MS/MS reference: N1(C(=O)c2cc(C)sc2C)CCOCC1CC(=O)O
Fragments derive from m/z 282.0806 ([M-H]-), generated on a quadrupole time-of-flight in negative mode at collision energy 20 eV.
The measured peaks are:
# s, above 30% of base peak
238.0917 [C12H16NO2S-]	282.0809 [C13H16NO4S-]
# m, 5-30%
111.0278 [C6H7S-]	155.0177	180.0494 [C9H10NOS-]
# w, below 5%
198.0595 [C9H12NO2S-]
